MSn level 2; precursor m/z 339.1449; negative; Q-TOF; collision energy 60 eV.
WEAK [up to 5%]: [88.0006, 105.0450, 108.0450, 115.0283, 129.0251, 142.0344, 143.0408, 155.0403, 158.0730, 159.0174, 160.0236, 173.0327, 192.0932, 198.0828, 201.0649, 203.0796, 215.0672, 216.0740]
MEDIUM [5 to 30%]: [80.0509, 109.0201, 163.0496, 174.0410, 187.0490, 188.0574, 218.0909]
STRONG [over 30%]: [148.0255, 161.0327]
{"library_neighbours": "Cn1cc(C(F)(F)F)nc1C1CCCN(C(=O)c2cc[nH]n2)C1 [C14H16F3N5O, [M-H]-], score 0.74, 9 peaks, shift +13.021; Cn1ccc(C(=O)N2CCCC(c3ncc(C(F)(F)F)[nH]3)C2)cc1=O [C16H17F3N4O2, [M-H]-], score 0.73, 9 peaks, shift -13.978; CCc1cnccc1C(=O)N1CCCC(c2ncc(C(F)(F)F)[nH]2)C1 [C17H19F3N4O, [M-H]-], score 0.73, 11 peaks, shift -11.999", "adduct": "[M-H]-", "neutral_mass": "340.1511", "candidate_formulas": "C13H20F4N4O2 (-0.2 ppm), C11H25N4O6P (+3.0 ppm), C16H19F3N4O (+3.2 ppm), C16H25ClN4S (+9.8 ppm); 50 CHNOPSFCl formulas within 10 ppm", "formula": "C16H19F3N4O", "smiles": "Cc1[nH]ccc1C(=O)N1CCCC(c2nc(C(F)(F)F)cn2C)C1"}
